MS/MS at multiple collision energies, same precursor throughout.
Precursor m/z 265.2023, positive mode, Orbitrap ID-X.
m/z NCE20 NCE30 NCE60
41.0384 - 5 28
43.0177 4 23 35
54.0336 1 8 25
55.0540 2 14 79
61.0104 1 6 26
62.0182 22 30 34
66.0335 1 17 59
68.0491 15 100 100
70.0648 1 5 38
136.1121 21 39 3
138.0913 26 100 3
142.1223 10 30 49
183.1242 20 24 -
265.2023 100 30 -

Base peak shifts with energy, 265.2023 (C14H25N4O+) first, then 68.0491 (C4H6N+) at the top of the ramp.
Question: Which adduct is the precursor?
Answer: [M+H]+
Question: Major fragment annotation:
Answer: 183.1242 C8H15N4O+; 70.0648 C4H8N+; 68.0491 C4H6N+; 55.0540 C4H7+; 54.0336 C3H4N+; 43.0177 C2H3O+; 41.0384 C3H5+
Question: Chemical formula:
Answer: C14H24N4O
Question: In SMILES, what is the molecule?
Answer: CC1(Cn2cc(CNC3CCCCC3)nn2)COC1
